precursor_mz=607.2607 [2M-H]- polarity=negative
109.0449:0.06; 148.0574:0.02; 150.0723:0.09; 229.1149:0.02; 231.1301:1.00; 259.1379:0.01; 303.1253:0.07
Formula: C15H17FN4O2
Precursor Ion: C30H33F2N8O4-
Smiles: O=C(O)C(c1ccc(F)cc1)N1CCCC(n2ccnn2)C1
Instrument: Bruker timsTOF Pro 2
Collision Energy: 40 eV
Ccs: 254.4
